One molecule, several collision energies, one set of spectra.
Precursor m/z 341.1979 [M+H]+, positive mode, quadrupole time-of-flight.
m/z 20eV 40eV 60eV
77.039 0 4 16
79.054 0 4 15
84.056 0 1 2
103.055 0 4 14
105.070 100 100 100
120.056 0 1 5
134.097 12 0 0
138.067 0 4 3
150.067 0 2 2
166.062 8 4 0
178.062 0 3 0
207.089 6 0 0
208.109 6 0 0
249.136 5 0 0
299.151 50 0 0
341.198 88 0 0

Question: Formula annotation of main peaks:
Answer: 299.151 C16H19N4O2+, 134.097 C9H12N+, 105.070 C8H9+, 103.055 C8H7+, 79.054 C6H7+, 77.039 C6H5+
Question: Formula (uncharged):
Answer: C19H24N4O2
Question: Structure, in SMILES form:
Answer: Cc1ccc(CN2CC(C(=O)Nc3ccnn3C(C)C)CC2=O)cc1
Question: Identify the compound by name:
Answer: 1-[(4-methylphenyl)methyl]-5-oxo-N-[1-(propan-2-yl)-1H-pyrazol-5-yl]pyrrolidine-3-carboxamide
